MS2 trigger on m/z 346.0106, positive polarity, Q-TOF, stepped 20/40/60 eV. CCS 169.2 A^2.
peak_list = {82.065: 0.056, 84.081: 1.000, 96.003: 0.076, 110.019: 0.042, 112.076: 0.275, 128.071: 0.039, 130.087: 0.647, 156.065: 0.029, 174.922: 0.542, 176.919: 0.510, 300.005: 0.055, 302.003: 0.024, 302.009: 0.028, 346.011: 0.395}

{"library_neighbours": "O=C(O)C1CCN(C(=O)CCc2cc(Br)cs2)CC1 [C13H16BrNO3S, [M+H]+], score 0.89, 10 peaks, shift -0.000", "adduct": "[M+H]+", "formula": "C13H16BrNO3S", "smiles": "CC1(C(=O)O)CCN(C(=O)CCc2cc(Br)cs2)C1"}
